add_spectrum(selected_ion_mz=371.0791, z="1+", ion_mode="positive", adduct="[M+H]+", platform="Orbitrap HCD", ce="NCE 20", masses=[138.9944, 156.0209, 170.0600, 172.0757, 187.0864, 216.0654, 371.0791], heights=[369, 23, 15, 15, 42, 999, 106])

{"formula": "C19H15ClN2O4", "precursor_ion": "C19H16ClN2O4+", "fragments": "216.0654 C12H10NO3+, 187.0864 C11H11N2O+, 138.9944 C7H4ClO+", "class": "Benzenoids > Benzene and substituted derivatives > Benzoic acids and derivatives", "name": "rebamipide", "smiles": "O=C(NC(Cc1cc(=O)[nH]c2ccccc12)C(=O)O)c1ccc(Cl)cc1"}
